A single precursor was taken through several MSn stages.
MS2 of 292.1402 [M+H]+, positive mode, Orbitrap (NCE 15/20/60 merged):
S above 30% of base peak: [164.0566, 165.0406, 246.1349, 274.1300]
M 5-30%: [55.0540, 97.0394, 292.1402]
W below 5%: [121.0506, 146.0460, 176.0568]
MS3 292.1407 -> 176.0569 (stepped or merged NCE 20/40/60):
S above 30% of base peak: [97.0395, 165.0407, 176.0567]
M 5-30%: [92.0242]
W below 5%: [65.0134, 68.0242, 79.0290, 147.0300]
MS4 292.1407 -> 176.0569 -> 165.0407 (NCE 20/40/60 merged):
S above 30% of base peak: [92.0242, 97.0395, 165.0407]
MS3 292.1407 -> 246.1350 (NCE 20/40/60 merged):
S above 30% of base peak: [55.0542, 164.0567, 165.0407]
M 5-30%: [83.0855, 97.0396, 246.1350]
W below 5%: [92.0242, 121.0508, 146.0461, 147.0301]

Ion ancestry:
C13H18N5O3+ -(C6H12O2)-> C7H6N5O+
C13H18N5O3+ -(CH2O2)-> C12H16N5O+
Chemical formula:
C13H17N5O3
Proposed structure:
CCC(CC)(CNC(=O)c1nc2ncccn2n1)C(=O)O
